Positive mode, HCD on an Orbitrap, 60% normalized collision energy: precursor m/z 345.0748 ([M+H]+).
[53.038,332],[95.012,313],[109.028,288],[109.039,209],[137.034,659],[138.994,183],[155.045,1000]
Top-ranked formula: C16H13ClN4O3. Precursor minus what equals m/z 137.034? C10H9ClN2O. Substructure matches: amide; benzene ring; aryl chloride. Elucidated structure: O=C(NCc1cc(-c2ccc(Cl)cc2)on1)c1ccc(=O)n(C)n1.
